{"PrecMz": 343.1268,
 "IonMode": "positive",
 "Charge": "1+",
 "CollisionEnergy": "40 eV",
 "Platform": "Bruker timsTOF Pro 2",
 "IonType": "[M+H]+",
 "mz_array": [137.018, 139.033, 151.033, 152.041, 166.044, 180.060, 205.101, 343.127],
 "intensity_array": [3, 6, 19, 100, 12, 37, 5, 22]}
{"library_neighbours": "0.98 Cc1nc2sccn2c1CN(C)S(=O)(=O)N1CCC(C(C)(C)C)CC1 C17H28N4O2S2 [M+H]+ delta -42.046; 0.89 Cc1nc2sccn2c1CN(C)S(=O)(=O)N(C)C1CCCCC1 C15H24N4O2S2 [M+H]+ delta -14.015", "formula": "C14H22N4O2S2", "fragments": "205.101 C8H17N2O2S+, 180.060 C8H10N3S+, 166.044 C7H8N3S+, 152.041 C7H8N2S+, 151.033 C7H7N2S+, 139.033 C6H7N2S+", "groups": "sulfonamide, piperidine, imidazole, thiazole", "smiles": "Cc1nc2sccn2c1CN(C)S(=O)(=O)N1CCCC(C)C1"}
